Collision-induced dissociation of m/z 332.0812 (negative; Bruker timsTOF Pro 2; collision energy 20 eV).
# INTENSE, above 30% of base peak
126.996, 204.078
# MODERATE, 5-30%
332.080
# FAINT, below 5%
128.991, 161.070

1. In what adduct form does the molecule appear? [M-H]-
2. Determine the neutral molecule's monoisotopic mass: 333.0880
3. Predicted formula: C16H16ClN3O3
4. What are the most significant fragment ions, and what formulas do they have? 204.078 C10H10N3O2-, 126.996 C6H4ClO-
5. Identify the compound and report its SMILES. NC(=O)c1c[nH]c(C(=O)N2CCC(Oc3cccc(Cl)c3)C2)c1
